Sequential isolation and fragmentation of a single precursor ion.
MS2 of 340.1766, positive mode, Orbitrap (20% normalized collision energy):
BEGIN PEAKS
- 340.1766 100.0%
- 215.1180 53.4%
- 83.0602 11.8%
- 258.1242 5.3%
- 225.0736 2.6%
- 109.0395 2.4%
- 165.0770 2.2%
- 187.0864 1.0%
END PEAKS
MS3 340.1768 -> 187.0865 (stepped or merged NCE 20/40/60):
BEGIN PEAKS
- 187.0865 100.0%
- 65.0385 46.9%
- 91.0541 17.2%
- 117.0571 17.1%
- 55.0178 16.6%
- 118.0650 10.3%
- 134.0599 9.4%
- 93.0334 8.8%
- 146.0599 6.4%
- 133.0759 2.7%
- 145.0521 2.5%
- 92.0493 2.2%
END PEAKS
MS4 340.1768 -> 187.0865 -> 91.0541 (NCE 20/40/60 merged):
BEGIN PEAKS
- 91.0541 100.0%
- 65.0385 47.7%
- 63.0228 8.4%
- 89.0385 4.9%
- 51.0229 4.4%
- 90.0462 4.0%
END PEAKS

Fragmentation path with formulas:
C18H22N5O2+ -(C7H11N3O)-> C11H11N2O+
Adduct: [M+H]+
Formula: C18H21N5O2
Smiles: CC(=NNC(=O)c1ccn(C)n1)c1ccc(NC(=O)C2CCC2)cc1
